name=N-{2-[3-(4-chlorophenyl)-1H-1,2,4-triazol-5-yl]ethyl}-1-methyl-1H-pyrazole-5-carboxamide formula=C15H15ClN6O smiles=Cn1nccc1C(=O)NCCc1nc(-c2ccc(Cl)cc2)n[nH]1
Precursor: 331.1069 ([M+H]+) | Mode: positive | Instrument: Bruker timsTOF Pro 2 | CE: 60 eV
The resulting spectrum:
69.0449  4 [C3H5N2+]
81.0453  3 [C4H5N2+]
92.0489  29
109.0397  100 [C5H5N2O+]
110.9990  9 [C6H4Cl+]
117.0454  5
120.0453  4
120.0567  3
138.0128  11
149.0571  7
149.0602  6
150.0631  3
163.0744  54
164.0819  8
206.0441  4
Ion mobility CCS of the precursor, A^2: 179.2
